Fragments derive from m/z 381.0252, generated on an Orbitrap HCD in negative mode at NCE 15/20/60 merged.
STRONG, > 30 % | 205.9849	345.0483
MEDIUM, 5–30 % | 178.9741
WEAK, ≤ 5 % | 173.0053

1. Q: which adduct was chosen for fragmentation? [M+Cl]-
2. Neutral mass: 346.0558
3. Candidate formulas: C15H14N4O2S2 (-0.1 ppm), C11H10F3N6O2P (+0.9 ppm), C11H17ClF2N2O4S (-2.2 ppm), C9H20Cl2N6S2 (-2.9 ppm), C13H21Cl2FO3S (-4.2 ppm); 67 CHNOPSFCl formulas within 5 ppm
4. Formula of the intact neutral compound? C15H14N4O2S2
5. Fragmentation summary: 345.0483 C15H13N4O2S2-, 205.9849 C8H4N3S2-
6. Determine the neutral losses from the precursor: ClH (hydrogen chloride) to 345.0483
7. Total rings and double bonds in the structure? 11
8. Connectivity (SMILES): C=CC1OCCC1NC(=O)Nc1nc2ccc3scnc3c2s1
